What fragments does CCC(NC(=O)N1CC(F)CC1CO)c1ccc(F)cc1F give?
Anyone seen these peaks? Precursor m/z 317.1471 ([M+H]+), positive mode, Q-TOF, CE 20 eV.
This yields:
- Large (over 30%): 120.0831 [C5H11FNO+]
- Medium (5 to 30%): 84.0812 [C5H10N+], 102.0722 [C5H9FN+], 248.1452, 276.1400, 317.1480 [C15H20F3N2O2+]
- Small (up to 5%): 155.0670 [C9H9F2+]
CCS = 170.8
